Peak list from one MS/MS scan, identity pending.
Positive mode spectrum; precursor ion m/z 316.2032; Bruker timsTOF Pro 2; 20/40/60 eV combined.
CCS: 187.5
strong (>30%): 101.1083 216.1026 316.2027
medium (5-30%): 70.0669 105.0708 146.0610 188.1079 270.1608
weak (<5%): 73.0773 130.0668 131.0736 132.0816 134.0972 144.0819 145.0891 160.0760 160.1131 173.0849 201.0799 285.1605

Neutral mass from [M+H]+: 316.2032 - 1.0073 = 315.1959 Da.
My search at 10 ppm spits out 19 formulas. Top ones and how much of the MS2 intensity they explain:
C11H25N9S +1.8 ppm, 76%
C18H25N3O2 +4.0 ppm, 95%
C8H23F2N9O2 +5.2 ppm, 82%
C13H26ClN7 +6.7 ppm, 84%
C11H22FN9O +8.8 ppm, 89%
The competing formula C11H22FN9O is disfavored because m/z 201.0799, explained by C18H25N3O2 as C12H11NO2+, is not a subformula ion of it.
Consensus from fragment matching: C18H25N3O2 (+4.0 ppm error, RDBE 8).
Diagnostic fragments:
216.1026 C13H14NO2+, loss of C5H12N2
188.1079 C12H14NO+, loss of C6H12N2O
146.0610 C9H8NO+, loss of C9H18N2O
105.0708 C8H9+, loss of C10H17N3O2
101.1083 C5H13N2+, loss of C13H13NO2
Substructures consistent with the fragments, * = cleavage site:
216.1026 *C(=O)C1CCN(c2ccc(C)c(C)c2)C1=O
188.1079 *C1CCN(c2ccc(C)c(C)c2)C1=O
146.0610 *C(=O)N(*)c1ccc(C)c(C)c1
105.0708 *c1ccc(C)c(C)c1
Compound: Cc1ccc(N2CCC(C(=O)N(C)C3CCNC3)C2=O)cc1C; Formula: C18H25N3O2
